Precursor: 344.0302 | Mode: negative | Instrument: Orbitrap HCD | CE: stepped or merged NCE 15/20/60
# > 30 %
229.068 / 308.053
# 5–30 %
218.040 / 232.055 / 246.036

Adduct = [M+Cl]-
Formula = C13H15N3O2S2
Name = N-(4-methanesulfonylphenyl)-5-methyl-2-(methylsulfanyl)pyrimidin-4-amine
Smiles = N(c1ccc(S(C)(=O)=O)cc1)c1nc(SC)ncc1C
